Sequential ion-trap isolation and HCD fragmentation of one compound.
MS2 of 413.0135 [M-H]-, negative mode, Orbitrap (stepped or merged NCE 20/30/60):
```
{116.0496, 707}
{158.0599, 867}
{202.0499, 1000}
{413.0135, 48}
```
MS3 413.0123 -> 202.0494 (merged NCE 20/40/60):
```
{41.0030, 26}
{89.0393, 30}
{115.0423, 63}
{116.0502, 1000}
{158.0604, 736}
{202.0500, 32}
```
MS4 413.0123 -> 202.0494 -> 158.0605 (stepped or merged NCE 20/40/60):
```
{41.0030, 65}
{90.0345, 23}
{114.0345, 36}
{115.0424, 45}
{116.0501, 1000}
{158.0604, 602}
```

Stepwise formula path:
C19H14BrN2O4- -(C8H6BrNO)-> C11H8NO3- -(CO2)-> C10H8NO-
1. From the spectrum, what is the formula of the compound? C19H15BrN2O4
2. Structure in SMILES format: CC(=O)c1cc(C(=O)OCC(=O)Nc2cccc(Br)c2)c2ccccn12
